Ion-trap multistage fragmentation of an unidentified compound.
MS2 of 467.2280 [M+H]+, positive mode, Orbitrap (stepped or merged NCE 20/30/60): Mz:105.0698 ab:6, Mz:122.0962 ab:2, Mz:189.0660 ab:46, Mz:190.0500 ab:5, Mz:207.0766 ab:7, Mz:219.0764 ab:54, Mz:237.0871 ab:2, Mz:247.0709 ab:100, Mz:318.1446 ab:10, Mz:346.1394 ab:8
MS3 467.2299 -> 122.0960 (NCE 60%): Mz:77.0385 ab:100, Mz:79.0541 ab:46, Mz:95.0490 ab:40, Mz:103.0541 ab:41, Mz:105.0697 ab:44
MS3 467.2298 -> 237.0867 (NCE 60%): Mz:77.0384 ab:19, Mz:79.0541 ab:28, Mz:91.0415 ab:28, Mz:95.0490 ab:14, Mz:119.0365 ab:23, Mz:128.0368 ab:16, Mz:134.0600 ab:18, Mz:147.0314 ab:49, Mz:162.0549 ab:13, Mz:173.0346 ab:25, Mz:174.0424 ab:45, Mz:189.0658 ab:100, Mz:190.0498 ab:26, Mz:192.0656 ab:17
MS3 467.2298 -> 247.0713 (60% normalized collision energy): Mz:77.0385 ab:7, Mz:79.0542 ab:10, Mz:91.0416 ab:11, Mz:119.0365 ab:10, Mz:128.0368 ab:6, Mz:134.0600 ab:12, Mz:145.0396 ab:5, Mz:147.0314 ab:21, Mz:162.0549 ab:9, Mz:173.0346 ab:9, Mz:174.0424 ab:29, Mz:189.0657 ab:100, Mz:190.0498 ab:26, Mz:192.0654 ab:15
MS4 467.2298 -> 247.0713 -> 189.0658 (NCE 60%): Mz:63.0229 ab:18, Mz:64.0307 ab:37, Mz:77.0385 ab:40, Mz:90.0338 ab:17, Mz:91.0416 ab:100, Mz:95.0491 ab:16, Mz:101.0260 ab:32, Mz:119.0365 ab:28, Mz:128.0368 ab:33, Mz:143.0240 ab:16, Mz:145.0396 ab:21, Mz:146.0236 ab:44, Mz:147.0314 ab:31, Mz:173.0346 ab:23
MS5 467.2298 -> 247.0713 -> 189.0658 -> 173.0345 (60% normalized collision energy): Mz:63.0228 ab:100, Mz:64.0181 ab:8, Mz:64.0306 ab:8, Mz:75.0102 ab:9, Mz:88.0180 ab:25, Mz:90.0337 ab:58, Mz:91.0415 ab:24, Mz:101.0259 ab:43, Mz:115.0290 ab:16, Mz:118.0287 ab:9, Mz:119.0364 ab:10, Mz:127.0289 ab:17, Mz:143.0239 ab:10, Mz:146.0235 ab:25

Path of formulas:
C25H31N4O5+ -(C17H19N3O5)-> C8H12N+
C25H31N4O5+ -(C13H20N2O)-> C12H11N2O4+ -(C2H2O2)-> C10H9N2O2+ -(CH4)-> C9H5N2O2+
1. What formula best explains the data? C25H30N4O5
2. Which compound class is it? Amino acids, peptides, and analogues
3. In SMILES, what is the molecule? COc1cc2ncn(CC(=O)NC(C(=O)NCCc3ccccc3)C(C)C)c(=O)c2cc1OC
